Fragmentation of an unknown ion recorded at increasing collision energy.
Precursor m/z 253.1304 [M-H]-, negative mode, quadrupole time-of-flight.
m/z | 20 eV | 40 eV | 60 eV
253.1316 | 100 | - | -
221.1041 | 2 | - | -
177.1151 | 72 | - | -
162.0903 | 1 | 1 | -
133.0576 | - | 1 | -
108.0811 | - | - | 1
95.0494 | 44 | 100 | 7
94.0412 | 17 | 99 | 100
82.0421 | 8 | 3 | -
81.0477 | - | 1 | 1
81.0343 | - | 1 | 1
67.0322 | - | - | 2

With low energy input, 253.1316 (C11H17N4O3-) is the prominent product ion; with high energy input, 94.0412 (C4H4N3-) is.
1. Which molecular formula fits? C11H18N4O3
2. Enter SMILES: COCC1(C(=O)O)CCCN1Cc1cnnn1C
